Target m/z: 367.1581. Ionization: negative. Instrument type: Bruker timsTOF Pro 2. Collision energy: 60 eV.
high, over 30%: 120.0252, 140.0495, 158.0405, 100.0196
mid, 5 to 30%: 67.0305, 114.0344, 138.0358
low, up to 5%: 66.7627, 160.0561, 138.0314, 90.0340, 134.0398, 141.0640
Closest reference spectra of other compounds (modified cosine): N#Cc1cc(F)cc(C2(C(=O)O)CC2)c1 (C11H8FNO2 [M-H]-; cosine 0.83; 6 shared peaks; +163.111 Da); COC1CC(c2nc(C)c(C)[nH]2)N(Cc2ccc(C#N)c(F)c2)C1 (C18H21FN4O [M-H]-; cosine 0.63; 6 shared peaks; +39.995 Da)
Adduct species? [M-H]-
What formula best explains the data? C20H21FN4O2
Which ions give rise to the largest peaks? 158.0405 C10H5FN-; 140.0495 C10H6N-; 120.0252 C7H3FN-
Annotated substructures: amide; alcohol; nitrile; benzene ring; imidazole; aryl fluoride
What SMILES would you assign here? N#Cc1cc(F)cc(C2(C(=O)NC3CC(Cn4ccnc4)CC3O)CC2)c1
